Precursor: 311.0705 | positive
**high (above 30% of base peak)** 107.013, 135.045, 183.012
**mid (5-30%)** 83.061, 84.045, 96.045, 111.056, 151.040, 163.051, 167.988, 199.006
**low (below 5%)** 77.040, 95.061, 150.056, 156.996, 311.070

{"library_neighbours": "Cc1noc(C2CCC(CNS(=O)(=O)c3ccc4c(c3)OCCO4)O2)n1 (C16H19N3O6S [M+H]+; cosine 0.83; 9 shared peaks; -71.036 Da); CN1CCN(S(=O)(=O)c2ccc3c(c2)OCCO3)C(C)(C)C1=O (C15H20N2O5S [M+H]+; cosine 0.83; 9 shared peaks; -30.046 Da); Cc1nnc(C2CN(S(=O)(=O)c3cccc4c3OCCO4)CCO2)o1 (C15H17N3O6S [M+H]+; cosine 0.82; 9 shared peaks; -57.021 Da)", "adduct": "[M+H]+", "neutral_mass": "310.0623", "candidate_formulas": "C13H14N2O5S (+2.8 ppm), C9H14N2O10 (-5.2 ppm), C9H18Cl2F2N2O3 (-9.8 ppm); 77 CHNOPSFCl formulas within 10 ppm", "formula": "C13H14N2O5S", "fragments": "199.006 C8H7O4S+; 183.012 C8H7O3S+; 135.045 C8H7O2+; 111.056 C5H7N2O+; 107.013 C6H3O2+; 96.045 C5H6NO+; 84.045 C4H6NO+; 83.061 C4H7N2+", "diagnostic_ions": "77.040 = phenyl", "smiles": "O=S(=O)(NCc1ocnc1C)c1ccc2c(c1)OCCO2", "name": "N-[(4-methyl-1,3-oxazol-5-yl)methyl]-2,3-dihydro-1,4-benzodioxine-6-sulfonamide", "instrument": "Bruker timsTOF Pro 2", "collision_energy": "40 eV", "ccs": "172.2"}
